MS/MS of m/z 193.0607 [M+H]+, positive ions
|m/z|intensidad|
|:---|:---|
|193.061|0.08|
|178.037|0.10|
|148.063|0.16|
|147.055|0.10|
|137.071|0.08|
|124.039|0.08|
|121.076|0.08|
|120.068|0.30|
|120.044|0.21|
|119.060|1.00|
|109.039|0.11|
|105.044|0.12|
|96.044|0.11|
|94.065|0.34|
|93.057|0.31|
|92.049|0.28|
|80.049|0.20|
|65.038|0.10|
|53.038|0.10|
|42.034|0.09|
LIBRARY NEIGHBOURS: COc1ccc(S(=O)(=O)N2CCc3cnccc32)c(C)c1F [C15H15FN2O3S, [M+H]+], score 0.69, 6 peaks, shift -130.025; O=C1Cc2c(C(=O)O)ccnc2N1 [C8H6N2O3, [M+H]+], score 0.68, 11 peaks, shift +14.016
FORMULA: C9H8N2O3
FRAGMENTS: 148.063 C8H8N2O+; 147.055 C8H7N2O+; 120.068 C7H8N2+; 119.060 C7H7N2+; 105.044 C6H5N2+
GROUPS: carboxylic acid; furan; pyrazole
SMILES: Cn1cc(-c2ccc(C(=O)O)o2)cn1
INSTRUMENT: Orbitrap ID-X
COLLISION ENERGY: 45% (normalized)
